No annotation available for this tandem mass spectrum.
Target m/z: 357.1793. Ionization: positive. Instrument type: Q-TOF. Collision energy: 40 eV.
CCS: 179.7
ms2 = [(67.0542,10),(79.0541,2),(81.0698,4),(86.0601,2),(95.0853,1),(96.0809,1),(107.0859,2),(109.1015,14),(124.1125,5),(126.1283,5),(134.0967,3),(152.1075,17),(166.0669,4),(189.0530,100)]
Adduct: [M+H]+
Chemical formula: C18H23F3N2O2
Annotation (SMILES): COc1ccc(CNC(=O)N2CCCC3(CCC3)C2)c(C(F)(F)F)c1
